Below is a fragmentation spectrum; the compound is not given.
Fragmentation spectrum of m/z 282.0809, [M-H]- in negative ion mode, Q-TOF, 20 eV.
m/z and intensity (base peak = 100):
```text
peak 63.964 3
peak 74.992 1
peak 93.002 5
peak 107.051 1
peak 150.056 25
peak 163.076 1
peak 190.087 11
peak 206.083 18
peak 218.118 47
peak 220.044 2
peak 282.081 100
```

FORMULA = C13H17NO4S
SMILES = c1ccc(C(=O)NC2CCS(=O)(=O)C2C)cc1OC
